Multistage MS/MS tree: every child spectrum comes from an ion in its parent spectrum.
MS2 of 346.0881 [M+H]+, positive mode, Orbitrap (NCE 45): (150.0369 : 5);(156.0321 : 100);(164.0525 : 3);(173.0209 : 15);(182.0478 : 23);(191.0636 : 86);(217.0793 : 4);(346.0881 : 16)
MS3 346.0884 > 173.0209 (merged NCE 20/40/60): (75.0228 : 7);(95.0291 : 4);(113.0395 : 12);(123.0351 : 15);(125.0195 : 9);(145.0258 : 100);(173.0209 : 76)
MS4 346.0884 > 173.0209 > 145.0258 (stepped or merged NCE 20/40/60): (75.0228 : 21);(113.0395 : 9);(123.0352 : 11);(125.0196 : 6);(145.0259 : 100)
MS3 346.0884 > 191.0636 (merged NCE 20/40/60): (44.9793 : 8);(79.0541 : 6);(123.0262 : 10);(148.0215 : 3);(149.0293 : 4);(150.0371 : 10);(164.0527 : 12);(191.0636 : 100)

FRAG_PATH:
C16H17ClN5S+ -(C6H6ClN3)-> C10H11N2S+
- Deduce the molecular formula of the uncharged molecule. C16H16ClN5S
- Structure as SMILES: Cc1cccc2sc(N3CCN(c4ncc(Cl)cn4)CC3)nc12
